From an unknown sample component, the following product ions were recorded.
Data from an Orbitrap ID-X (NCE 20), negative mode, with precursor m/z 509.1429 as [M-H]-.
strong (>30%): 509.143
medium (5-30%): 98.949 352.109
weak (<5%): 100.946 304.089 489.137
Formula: C26H21F3N4O4
Name: Altiratinib
Smiles: O=C(Nc1cc(Oc2cc(F)c(NC(=O)C3(C(=O)Nc4ccc(F)cc4)CC3)cc2F)ccn1)C1CC1
